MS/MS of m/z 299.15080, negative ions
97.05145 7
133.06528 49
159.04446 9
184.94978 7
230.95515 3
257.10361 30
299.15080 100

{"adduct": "[M-H]-", "formula": "C16H20N4O2", "smiles": "O=C(NCc1nncn1C(C)C)C1CCOc2ccccc21", "instrument": "Orbitrap ID-X", "collision_energy": "20% (normalized)"}
